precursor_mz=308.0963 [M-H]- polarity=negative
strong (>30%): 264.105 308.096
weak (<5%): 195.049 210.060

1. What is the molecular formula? C15H19NO4S
2. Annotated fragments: 264.105 C14H18NO2S-
3. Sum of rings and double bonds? 7
4. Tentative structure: O=C(O)C1CCN(S(=O)(=O)c2ccc3c(c2)CCCC3)C1
5. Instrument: Bruker timsTOF Pro 2
6. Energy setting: 20 eV
7. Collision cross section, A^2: 175.4
